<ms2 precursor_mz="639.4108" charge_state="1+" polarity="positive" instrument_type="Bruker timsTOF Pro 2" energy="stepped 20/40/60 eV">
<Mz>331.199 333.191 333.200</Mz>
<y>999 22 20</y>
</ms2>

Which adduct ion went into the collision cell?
[2M+Na]+
Formula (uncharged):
C17H28N2O3
Which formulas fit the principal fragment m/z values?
331.199 C17H28N2NaO3+
